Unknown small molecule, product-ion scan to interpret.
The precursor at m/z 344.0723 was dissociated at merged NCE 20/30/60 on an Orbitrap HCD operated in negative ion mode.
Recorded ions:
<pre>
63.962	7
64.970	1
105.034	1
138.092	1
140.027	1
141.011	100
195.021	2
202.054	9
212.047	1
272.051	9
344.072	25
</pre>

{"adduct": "[M-H]-", "neutral_mass": "345.0802", "formula": "C15H20ClNO4S", "groups": "amide, benzene ring, aryl chloride", "smiles": "Cc1ccc(Cl)c(OC(C)C(=O)NC2CCS(=O)(=O)CC2)c1"}
